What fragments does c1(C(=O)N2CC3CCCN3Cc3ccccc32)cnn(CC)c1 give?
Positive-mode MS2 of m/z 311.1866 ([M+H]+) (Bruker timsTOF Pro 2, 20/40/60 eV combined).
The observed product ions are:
Large (> 30 %): [95.0244 [C4H3N2O+] 123.0557 [C6H7N2O+] 311.1872 [C18H23N4O+]]
Medium (5–30 %): [187.1232 [C12H15N2+]]
Small (≤ 5 %): [132.0449 [C8H6NO+] 228.1136 [C13H14N3O+]]
